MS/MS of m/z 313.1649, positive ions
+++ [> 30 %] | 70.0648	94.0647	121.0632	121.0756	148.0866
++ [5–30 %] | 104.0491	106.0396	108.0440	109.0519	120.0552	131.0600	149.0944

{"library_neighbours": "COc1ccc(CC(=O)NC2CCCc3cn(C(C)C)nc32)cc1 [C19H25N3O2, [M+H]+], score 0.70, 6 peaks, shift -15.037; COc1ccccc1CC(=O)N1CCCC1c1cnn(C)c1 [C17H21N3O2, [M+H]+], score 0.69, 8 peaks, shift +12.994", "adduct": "[M+H]+", "candidate_formulas": "C12H21ClN8 (-0.5 ppm), C17H28OS2 (-1.7 ppm), C17H20N4O2 (-3.2 ppm), C11H25ClN4O4 (+3.8 ppm), C9H22ClFN8O (-4.1 ppm); 16 CHNOPSFCl formulas within 5 ppm", "formula": "C17H20N4O2", "fragments": "149.0944 C8H11N3+, 148.0866 C8H10N3+, 131.0600 C8H7N2+, 121.0632 C6H7N3+, 120.0552 C6H6N3+, 106.0396 C5H4N3+, 94.0647 C6H8N+, 70.0648 C4H8N+", "groups": "amide; benzene ring; pyrrolidine", "smiles": "CCOc1ccc(NC(=O)c2cncc(N3CCCC3)n2)cc1", "instrument": "Orbitrap ID-X", "collision_energy": "NCE 60%"}
